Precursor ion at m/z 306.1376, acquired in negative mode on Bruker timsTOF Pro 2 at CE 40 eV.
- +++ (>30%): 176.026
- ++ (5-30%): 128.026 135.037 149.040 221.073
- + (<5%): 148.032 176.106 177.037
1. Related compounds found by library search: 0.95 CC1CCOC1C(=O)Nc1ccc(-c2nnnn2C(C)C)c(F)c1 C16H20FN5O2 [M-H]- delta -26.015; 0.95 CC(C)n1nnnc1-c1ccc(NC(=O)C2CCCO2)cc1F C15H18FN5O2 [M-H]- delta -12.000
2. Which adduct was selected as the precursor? [M-H]-
3. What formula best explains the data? C14H18FN5O2
4. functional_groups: amide, benzene ring, aryl fluoride
5. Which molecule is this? 2-ethoxy-N-{3-fluoro-4-[1-(propan-2-yl)-1H-1,2,3,4-tetrazol-5-yl]phenyl}acetamide
6. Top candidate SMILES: CCOCC(=O)Nc1ccc(-c2nnnn2C(C)C)c(F)c1
